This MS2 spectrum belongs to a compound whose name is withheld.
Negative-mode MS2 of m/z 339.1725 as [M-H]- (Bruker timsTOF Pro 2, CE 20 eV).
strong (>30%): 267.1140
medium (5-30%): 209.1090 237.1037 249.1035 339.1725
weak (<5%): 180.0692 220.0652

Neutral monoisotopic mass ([M-H]-): 339.1725 + 1.0073 = 340.1798 Da
Got 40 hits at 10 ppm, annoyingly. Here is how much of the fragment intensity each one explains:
C11H26FN6O3P +2.9 ppm, 96%
C20H24N2O3 +3.2 ppm, 100%
C10H22F2N8O3 +4.4 ppm, 98%
C12H28N4O5S +5.1 ppm, 100%
C13H21FN8O2 +7.7 ppm, 100%
Result: C20H24N2O3 (+3.2 ppm, RDBE 10). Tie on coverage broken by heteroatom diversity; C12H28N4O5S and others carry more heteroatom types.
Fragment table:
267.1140 C16H15N2O2-, loss of C4H8O
249.1035 C16H13N2O-, loss of C4H10O2
237.1037 C15H13N2O-, loss of C5H10O2
209.1090 C14H13N2-, loss of C6H10O3
Hence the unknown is c12cc(NC(=O)C(O)C(C)(O)CC)ccc1n(CC)c1ccccc21, corresponding to C20H24N2O3.
